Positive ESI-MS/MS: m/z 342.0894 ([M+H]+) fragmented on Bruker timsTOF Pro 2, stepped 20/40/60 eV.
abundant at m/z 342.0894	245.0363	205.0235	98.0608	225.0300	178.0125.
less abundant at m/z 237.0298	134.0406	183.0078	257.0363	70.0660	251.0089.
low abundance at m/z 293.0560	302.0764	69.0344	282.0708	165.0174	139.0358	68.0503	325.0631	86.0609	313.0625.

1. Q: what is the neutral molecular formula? C15H14F3N3OS
2. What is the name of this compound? N-{4-[2-(trifluoromethyl)phenyl]-1,3-thiazol-2-yl}pyrrolidine-3-carboxamide
3. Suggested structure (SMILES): O=C(Nc1nc(-c2ccccc2C(F)(F)F)cs1)C1CCNC1
